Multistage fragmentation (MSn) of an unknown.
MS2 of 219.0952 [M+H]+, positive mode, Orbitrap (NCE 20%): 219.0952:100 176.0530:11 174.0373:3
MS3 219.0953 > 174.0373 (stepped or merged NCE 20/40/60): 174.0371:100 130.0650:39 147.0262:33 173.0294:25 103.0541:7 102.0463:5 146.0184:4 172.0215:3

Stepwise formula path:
C12H15N2S+ -(C2H7N)-> C10H8NS+
{"formula": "C12H14N2S", "smiles": "c1ccc2sccc2c1N1CCNCC1", "name": "1-(Benzo[b]thiophen-4-yl)piperazine"}
